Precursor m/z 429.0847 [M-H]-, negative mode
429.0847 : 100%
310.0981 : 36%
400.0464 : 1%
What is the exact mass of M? 430.0916
Which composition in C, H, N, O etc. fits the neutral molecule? C15H22N6O3S3
Can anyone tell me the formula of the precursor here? C15H21N6O3S3-
So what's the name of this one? 1-[(1-ETHYL-1H-IMIDAZOL-4-YL)SULFONYL]-N-[5-(ETHYLSULFANYL)-1,3,4-THIADIAZOL-2-YL]PIPERIDINE-4-CARBOXAMIDE
Please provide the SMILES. CCSc1nnc(NC(=O)C2CCN(S(=O)(=O)c3cn(CC)cn3)CC2)s1
MS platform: Orbitrap ID-X
Energy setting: 20% (normalized)
